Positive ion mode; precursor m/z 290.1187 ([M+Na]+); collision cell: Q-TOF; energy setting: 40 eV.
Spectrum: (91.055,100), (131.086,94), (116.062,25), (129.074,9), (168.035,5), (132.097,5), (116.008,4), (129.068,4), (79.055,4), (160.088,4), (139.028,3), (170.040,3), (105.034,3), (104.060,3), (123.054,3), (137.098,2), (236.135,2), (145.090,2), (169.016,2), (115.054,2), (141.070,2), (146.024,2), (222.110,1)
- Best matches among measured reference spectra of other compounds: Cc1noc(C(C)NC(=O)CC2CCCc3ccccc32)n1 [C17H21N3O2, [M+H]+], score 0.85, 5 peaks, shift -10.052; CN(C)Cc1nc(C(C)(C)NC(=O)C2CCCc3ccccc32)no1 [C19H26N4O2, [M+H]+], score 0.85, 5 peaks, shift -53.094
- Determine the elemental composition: C14H21NO2S
- Main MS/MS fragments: 131.086 C10H11+, 116.062 C9H8+, 91.055 C7H7+, 79.055 C6H7+
- Neutral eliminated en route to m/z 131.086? C4H10NNaO2S
- Identify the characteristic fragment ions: 91.055 = benzyl/tropylium
- Compound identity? N-[cyclopropyl(phenyl)methyl]butane-1-sulfonamide
- What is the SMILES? CCCCS(=O)(=O)NC(c1ccccc1)C1CC1
